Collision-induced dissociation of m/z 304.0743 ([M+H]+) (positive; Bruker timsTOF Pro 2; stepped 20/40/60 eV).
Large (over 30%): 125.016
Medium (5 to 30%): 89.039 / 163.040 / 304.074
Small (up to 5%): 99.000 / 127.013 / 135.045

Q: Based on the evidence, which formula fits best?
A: C16H14ClNO3
Q: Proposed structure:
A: COC(=O)c1cccc(C(=O)NCc2ccccc2Cl)c1
Q: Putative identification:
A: methyl 3-{[(2-chlorophenyl)methyl]carbamoyl}benzoate
